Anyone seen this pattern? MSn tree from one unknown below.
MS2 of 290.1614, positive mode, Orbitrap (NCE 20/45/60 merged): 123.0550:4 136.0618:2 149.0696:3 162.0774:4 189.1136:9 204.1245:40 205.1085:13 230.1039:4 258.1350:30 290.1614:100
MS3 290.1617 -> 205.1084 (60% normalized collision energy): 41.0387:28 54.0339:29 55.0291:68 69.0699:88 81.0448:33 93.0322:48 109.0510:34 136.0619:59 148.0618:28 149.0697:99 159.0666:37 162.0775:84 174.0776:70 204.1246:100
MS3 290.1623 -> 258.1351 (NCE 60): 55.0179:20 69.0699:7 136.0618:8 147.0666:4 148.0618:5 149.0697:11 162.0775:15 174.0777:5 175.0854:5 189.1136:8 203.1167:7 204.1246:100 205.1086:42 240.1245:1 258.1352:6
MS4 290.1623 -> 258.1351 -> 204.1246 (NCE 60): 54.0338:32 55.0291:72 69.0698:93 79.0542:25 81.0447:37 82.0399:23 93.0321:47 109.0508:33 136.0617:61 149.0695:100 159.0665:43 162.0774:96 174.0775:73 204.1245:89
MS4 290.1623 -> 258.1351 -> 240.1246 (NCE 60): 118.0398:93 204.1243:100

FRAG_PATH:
C14H20N5O2+ -(C4H7NO)-> C10H13N4O+
C14H20N5O2+ -(CH4O)-> C13H16N5O+ -(C3H2O)-> C10H14N5+
C14H20N5O2+ -(CH4O)-> C13H16N5O+ -(H2O)-> C13H14N5+
{"adduct": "[M+H]+", "formula": "C14H19N5O2", "smiles": "n1cc(-c2noc(CCOC)n2)c(N)nc1C1CCCC1"}
